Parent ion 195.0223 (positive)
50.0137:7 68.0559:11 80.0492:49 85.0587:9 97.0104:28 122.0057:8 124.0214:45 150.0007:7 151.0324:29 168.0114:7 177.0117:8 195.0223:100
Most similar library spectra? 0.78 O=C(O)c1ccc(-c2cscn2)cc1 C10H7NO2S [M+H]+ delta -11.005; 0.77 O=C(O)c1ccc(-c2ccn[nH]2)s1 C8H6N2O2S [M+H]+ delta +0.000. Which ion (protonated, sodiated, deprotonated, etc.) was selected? [M+H]+. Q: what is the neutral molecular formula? C8H6N2O2S. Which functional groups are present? carboxylic acid; thiophene; pyrazole. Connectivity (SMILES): O=C(O)c1ccc(-c2cn[nH]c2)s1. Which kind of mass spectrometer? Orbitrap ID-X. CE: NCE 20/30/60 merged.
